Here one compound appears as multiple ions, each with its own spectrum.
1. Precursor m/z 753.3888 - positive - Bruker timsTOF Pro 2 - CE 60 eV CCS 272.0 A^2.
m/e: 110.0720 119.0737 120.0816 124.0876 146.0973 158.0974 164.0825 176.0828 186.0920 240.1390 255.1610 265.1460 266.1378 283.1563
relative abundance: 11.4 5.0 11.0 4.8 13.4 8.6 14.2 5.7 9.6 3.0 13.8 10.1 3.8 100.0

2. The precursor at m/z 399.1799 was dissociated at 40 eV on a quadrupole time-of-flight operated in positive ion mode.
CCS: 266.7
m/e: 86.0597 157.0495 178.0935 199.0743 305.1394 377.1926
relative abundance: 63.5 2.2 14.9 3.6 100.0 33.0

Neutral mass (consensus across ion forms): 376.1908 from 753.3888 as [2M+H]+, 376.1907 from 399.1799 as [M+Na]+
FORMULA: C22H24N4O2
FRAGMENTS: from the [2M+H]+ precursor, 283.1563 C16H19N4O+; 255.1610 C15H19N4+; 164.0825 C8H10N3O+; 146.0973 C10H12N+; 110.0720 C5H8N3+
SMILES: Cc1c(COc2ccccc2)cccc1NC1CCN(c2cnn(C)c2)C1=O
